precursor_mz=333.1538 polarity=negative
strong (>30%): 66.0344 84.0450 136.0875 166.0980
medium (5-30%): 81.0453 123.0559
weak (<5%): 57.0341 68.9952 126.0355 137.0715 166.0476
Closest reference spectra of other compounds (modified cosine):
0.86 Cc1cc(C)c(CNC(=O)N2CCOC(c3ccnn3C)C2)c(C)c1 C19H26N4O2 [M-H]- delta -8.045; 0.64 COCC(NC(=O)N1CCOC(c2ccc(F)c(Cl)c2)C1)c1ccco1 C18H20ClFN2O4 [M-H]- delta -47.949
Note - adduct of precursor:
[M-H]-
State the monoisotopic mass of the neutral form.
334.1617
Determine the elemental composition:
C14H21F3N4O2
Fragmentation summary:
166.0980 C8H12N3O-; 136.0875 C7H10N3-; 84.0450 C4H6NO-
Structure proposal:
CC(C)C(NC(=O)N1CCOC(c2ccnn2C)C1)C(F)(F)F
Instrument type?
Orbitrap ID-X
Energy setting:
NCE 30
